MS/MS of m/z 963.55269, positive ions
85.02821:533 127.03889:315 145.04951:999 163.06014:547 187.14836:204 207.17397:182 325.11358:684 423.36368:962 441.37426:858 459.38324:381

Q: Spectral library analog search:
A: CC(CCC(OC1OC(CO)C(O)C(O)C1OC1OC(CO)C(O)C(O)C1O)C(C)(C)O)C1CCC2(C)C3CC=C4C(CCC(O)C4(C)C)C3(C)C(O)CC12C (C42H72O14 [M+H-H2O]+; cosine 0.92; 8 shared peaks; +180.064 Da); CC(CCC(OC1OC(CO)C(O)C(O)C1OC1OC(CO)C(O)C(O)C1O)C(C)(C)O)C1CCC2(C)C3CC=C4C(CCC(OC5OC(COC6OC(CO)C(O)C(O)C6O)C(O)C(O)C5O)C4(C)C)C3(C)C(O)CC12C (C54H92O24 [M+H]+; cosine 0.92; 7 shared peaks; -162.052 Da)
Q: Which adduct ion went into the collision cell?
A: [M+H]+
Q: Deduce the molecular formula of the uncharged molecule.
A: C48H82O19
Q: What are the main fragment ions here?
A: 325.11358 C12H21O10+; 163.06014 C6H11O5+; 145.04951 C6H9O4+; 127.03889 C6H7O3+; 85.02821 C4H5O2+
Q: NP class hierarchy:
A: Terpenoids > Triterpenoids
Q: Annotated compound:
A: Mogroside III
Q: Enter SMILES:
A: CC(CCC(OC1OC(COC2OC(CO)C(O)C(O)C2O)C(O)C(O)C1O)C(C)(C)O)C1CCC2(C)C3CC=C4C(CCC(OC5OC(CO)C(O)C(O)C5O)C4(C)C)C3(C)C(O)CC12C
Q: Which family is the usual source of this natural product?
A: Cucurbitaceae
Q: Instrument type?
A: Orbitrap ID-X
Q: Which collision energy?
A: NCE 15
